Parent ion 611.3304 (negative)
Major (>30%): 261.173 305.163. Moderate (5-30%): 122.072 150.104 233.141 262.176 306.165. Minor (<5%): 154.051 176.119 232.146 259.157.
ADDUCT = [2M-H]-
NEUTRAL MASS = 306.1692
FORMULA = C15H22N4O3
FRAGMENTS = 305.163 C15H21N4O3-, 261.173 C14H21N4O-, 150.104 C8H12N3-
SMILES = CCn1nc(NC(=O)C2CCC(C(=O)O)NC2)cc1C1CC1
INSTRUMENT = Bruker timsTOF Pro 2
COLLISION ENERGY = 60 eV
CCS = 260.1
